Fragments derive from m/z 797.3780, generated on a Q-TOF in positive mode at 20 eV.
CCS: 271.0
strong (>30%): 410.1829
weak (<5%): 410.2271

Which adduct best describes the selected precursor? [2M+Na]+
Give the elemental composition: C19H25F4N3O
Label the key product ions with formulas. 410.1829 C19H25F4N3NaO+
